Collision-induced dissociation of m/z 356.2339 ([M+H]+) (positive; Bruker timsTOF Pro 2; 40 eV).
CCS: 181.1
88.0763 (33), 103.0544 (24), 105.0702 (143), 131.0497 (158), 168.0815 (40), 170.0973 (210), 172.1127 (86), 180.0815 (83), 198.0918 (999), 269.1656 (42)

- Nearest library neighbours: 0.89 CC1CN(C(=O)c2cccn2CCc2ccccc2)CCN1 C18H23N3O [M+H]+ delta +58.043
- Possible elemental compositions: C21H29N3O2 (+1.8 ppm), C16H30ClN7 (+4.2 ppm), C16H29F4N3O (+5.5 ppm); 32 CHNOPSFCl formulas within 10 ppm
- Which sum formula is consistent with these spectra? C21H29N3O2
- Structure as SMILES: CC(C)(CNC(=O)c1cccn1CCc1ccccc1)N1CCOCC1
